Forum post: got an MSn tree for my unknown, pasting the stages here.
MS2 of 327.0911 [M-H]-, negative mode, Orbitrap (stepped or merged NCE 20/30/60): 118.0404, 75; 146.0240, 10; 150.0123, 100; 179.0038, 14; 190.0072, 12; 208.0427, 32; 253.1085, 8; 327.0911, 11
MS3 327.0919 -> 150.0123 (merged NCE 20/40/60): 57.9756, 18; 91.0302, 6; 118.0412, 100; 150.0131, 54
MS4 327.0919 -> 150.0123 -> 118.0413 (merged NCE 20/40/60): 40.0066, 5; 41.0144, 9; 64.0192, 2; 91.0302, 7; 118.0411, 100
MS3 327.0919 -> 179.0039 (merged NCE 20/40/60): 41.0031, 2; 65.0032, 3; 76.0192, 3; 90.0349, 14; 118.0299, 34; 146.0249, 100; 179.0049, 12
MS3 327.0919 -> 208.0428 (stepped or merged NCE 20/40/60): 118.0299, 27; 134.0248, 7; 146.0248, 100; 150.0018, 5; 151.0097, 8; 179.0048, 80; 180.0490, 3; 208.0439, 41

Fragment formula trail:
C16H15N4O2S- -(C10H11NO2)-> C6H4N3S- -(S)-> C6H4N3-
C16H15N4O2S- -(C6H5N3)-> C10H10NO2S-
Question: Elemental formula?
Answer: C16H16N4O2S
Question: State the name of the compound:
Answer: N-(4-ethoxyphenyl)-2-([1,2,4]triazolo[4,3-a]pyridin-3-ylsulfanyl)acetamide
Question: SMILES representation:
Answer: CCOc1ccc(NC(=O)CSc2nnc3ccccn23)cc1
